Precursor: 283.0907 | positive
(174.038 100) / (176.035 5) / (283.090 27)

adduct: [M+H]+
formula: C16H14N2OS
precursor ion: C16H15N2OS+
fragments: 174.038 C10H8NS+
rdbe: 11
groups: benzene ring; pyridine; thiazole
smiles: Cc1ccc(OCc2csc(-c3ccccc3)n2)nc1
instrument: Bruker timsTOF Pro 2
collision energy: 20 eV
ccs: 162.9
